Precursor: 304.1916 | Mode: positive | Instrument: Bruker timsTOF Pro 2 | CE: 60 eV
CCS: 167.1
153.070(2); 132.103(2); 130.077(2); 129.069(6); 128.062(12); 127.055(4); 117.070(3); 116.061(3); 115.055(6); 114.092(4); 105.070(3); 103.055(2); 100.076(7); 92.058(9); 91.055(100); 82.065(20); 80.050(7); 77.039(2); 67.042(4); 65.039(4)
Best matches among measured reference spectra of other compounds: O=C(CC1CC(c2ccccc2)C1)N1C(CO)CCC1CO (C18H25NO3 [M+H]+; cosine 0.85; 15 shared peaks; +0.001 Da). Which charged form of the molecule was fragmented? [M+H]+. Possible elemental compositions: C18H25NO3 (+2.9 ppm), C16H27F2NS (+3.6 ppm), C8H23F2N7O3 (+4.2 ppm), C12H26N5O2P (+6.3 ppm), C15H29NO3S (-8.2 ppm); 12 CHNOPSFCl formulas within 10 ppm. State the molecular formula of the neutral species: C18H25NO3. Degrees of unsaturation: 7. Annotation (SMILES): OCC1CC(OC)CN1C(=O)CC1CC(c2ccccc2)C1.
